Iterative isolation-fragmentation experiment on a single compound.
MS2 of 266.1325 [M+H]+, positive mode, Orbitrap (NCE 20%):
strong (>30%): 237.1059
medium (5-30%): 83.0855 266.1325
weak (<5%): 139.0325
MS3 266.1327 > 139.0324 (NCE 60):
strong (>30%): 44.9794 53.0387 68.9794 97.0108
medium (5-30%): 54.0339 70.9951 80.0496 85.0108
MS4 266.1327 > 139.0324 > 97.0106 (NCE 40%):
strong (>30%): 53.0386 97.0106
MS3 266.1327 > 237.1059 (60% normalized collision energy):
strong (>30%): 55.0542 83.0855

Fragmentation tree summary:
C13H20N3OS+ -(C7H13NO)-> C6H7N2S+ -(CH2N2)-> C5H5S+
C13H20N3OS+ -(CH3N)-> C12H17N2OS+
Question: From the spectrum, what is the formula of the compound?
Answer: C13H19N3OS
Question: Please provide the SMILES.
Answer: C1Cc2nc(NC(=O)C3(C)CCCC3)sc2CN1
